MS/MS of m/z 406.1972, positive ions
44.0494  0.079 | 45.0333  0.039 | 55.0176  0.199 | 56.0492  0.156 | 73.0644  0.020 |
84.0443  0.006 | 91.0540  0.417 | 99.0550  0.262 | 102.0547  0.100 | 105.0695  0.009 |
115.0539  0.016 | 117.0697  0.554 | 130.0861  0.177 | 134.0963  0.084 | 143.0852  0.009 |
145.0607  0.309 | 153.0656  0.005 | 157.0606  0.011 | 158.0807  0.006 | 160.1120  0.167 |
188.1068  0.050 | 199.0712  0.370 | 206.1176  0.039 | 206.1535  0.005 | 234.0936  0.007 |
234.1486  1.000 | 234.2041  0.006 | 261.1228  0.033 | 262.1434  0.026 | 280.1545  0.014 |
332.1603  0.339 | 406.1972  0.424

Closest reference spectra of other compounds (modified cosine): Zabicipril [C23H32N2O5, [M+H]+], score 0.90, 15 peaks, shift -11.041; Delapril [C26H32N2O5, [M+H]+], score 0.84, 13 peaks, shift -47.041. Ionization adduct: [M+H]+. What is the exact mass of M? 405.1900. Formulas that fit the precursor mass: C20H27N3O6 (-0.2 ppm), C16H31F3NO5P (+1.8 ppm), C19H32ClNO6 (-4.7 ppm); 49 CHNOPSFCl formulas within 5 ppm. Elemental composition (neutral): C20H27N3O6. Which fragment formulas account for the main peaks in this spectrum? 234.1486 C14H20NO2+, 117.0697 C9H9+, 91.0540 C7H7+. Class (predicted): Organic acids and derivatives > Carboxylic acids and derivatives > Amino acids, peptides, and analogues. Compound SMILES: CCOC(=O)C(CCc1ccccc1)NC(C)C(=O)N1C(=O)N(C)CC1C(=O)O. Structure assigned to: imidapril. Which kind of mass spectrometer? Orbitrap ID-X. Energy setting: stepped or merged NCE 20/30/60.
